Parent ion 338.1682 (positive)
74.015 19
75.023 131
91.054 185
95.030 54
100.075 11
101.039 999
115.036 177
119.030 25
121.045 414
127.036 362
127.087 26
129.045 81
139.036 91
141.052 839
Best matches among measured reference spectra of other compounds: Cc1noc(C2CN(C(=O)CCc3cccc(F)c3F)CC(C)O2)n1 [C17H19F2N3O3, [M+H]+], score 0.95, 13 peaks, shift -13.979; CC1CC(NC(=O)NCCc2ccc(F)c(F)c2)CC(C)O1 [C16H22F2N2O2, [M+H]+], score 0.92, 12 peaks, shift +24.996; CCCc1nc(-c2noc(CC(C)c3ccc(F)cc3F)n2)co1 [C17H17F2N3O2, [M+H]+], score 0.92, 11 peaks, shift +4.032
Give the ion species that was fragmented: [M+H]+
What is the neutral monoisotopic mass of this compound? 337.1602
Which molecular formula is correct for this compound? C17H21F2N3O2
What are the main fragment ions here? 141.052 C8H7F2+; 127.036 C7H5F2+; 121.045 C8H6F+; 101.039 C8H5+; 91.054 C7H7+
IHD? 8
Please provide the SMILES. CC(NC(=O)CCc1cccc(F)c1F)c1nc(C(C)(C)C)no1
MS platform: Bruker timsTOF Pro 2
Collision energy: 60 eV
Collision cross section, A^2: 171.3
